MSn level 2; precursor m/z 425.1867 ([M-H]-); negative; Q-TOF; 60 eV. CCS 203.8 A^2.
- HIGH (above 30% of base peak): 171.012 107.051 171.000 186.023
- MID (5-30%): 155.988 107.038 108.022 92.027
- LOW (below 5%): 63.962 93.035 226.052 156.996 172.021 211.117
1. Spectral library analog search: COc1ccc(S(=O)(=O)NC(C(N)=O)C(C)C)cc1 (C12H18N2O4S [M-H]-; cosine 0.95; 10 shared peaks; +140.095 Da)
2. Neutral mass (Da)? 426.1937
3. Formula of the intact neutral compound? C19H30N4O5S
4. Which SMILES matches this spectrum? COc1ccc(S(=O)(=O)NC(C(=O)NCCN2CCN(C)C(=O)C2)C(C)C)cc1
